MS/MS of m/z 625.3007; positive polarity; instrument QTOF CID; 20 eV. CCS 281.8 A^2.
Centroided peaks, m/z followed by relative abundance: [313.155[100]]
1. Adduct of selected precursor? [2M+H]+
2. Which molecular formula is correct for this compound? C18H20N2O3
